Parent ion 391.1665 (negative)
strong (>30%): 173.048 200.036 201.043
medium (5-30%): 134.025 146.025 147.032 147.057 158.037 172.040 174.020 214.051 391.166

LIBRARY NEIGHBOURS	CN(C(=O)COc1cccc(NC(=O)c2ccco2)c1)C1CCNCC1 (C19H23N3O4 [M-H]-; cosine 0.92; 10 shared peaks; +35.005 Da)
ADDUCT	[M-H]-
CANDIDATE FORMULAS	C13H28ClF3N6S (+0.3 ppm), C23H24N2O4 (+0.4 ppm), C17H25N6O3P (+3.1 ppm), C18H27ClF6 (+8.2 ppm); 110 CHNOPSFCl formulas within 10 ppm
FORMULA	C23H24N2O4
PRECURSOR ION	C23H23N2O4-
FRAGMENTS	201.043 C11H7NO3-, 200.036 C11H6NO3-, 173.048 C10H7NO2-, 172.040 C10H6NO2-, 134.025 C7H4NO2-
SMILES	CN(C(=O)COc1cccc(NC(=O)c2ccco2)c1)C(C)(C)c1ccccc1
INSTRUMENT	Bruker timsTOF Pro 2
COLLISION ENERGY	40 eV
CCS	194.4
